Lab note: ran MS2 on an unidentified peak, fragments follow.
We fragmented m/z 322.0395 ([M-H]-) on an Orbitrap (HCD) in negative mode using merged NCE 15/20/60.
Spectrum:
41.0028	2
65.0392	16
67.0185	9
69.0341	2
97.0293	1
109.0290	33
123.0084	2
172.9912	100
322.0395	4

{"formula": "C14H13NO6S", "smiles": "O=S(=O)(c1ccc(O)cc1O)N1Cc2cc(O)cc(O)c2C1", "name": "PS10"}
